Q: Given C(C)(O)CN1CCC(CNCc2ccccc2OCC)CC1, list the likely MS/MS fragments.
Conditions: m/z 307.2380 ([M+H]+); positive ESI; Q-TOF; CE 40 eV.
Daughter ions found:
91.055 (51, C7H7+), 98.097 (15, C6H12N+), 107.050 (10, C7H7O+), 107.086 (11, C8H11+), 115.055 (2, C9H7+), 117.070 (4, C9H9+), 135.081 (38, C9H11O+), 156.139 (100, C9H18NO+)
